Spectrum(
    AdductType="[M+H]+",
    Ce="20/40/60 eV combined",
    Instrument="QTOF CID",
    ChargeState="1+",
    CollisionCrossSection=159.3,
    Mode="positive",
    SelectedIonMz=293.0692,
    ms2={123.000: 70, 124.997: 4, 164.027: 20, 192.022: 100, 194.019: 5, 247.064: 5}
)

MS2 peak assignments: 247.064 C13H12ClN2O+, 192.022 C10H7ClNO+, 164.027 C9H7ClN+. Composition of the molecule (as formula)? C14H13ClN2O3. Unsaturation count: 9. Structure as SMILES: N(C(=O)c1c(Cl)c2ccccc2n1C)C1(C(=O)O)CC1. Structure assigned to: 1-(3-chloro-1-methyl-1H-indole-2-amido)cyclopropane-1-carboxylic acid.
